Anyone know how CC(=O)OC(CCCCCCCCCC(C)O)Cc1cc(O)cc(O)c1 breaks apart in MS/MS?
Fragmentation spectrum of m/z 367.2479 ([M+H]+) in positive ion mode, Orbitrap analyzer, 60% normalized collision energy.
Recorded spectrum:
Intense (over 30%): 123.0439 [C7H7O2+] 149.0597 [C9H9O2+] | Moderate (5 to 30%): 55.0541 [C4H7+] 163.0755 [C10H11O2+] 67.0540 [C5H7+] 81.0696 [C6H9+] 69.0696 [C5H9+] 95.0853 [C7H11+] 68.9968 [C3HO2+] 121.0647 [C8H9O+] 135.0804 [C9H11O+]
